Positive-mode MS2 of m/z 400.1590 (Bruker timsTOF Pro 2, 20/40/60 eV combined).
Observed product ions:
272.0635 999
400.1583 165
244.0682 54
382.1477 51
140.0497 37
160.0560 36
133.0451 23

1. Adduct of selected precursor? [M+H]+
2. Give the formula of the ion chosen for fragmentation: C20H20F2N5O2+
3. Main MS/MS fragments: 382.1477 C20H18F2N5O+, 272.0635 C14H8F2N3O+, 244.0682 C13H8F2N3+
4. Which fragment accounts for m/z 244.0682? C13H8F2N3+
5. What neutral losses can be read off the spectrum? H2O (water) to 382.1477
6. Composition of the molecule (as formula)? C20H19F2N5O2
7. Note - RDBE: 13
8. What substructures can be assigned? amide; lactam; benzene ring; pyrazole; pyrimidine
9. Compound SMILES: O=C1CC(CNC(=O)c2cnn3c(C(F)F)cc(-c4ccccc4)nc23)CCN1
